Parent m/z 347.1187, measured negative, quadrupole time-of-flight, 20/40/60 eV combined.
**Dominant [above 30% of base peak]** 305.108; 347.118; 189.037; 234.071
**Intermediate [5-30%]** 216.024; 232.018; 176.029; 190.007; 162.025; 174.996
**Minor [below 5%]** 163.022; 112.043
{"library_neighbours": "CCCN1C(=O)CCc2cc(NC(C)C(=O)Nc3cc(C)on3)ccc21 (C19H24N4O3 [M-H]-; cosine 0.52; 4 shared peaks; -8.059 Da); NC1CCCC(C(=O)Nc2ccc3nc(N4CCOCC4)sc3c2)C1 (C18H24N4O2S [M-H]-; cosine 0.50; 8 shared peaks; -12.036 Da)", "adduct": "[M-H]-", "formula": "C16H20N4O3S", "precursor_ion": "C16H19N4O3S-", "fragments": "305.108 C14H17N4O2S-; 234.071 C11H12N3OS-; 232.018 C10H6N3O2S-; 216.024 C10H6N3OS-; 176.029 C8H6N3S-", "groups": "amide; benzene ring; morpholine; thiazole", "smiles": "CC(=O)NC(C)C(=O)Nc1ccc2nc(N3CCOCC3)sc2c1", "name": "2-acetamido-N-[2-(morpholin-4-yl)-1,3-benzothiazol-6-yl]propanamide"}
